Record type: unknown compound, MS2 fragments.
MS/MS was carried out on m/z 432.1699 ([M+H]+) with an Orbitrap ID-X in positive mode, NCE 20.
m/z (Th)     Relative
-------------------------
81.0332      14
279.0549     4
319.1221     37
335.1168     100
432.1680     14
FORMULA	C20H25N5O4S
GROUPS	amide, thioether, furan, pyrimidine
SMILES	N(Cc1ccco1)C(=O)CSc1nc(CC(C)(C)C)nc2c1c(=O)n(C)c(=O)n2C
